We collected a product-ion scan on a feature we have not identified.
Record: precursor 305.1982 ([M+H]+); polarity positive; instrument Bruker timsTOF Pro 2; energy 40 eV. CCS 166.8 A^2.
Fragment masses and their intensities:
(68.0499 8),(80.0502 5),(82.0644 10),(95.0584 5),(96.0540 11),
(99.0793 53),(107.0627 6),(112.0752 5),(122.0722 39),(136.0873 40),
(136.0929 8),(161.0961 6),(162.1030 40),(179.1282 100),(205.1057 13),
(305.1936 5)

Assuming [M+H]+, what neutral mass results? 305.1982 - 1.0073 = 304.1909 Da.
Formula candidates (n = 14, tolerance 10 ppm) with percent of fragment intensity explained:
C13H25FN4O3 -0.5 ppm, 52%
C9H24N10S +1.0 ppm, 47%
C16H24N4O2 +3.3 ppm, 59%
C11H22F2N8 -8.6 ppm, 49%
best_formula=C16H24N4O2 ppm_error=+3.3 rdbe=7
Fragment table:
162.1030 C9H12N3+, loss of C7H13NO2
161.0961 C11H13O+, loss of C5H12N4O
136.0873 C7H10N3+, loss of C9H15NO2
122.0722 C6H8N3+, loss of C10H17NO2
112.0752 C6H10NO+, loss of C10H15N3O
107.0627 C6H7N2+, loss of C10H18N2O2
99.0793 C6H11O+, loss of C10H14N4O
82.0644 C5H8N+, loss of C11H17N3O2
68.0499 C4H6N+, loss of C12H19N3O2
Assigned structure C1(C)OCCCC1C(=O)N1CCCN(c2cccnn2)CC1; molecular formula C16H24N4O2.
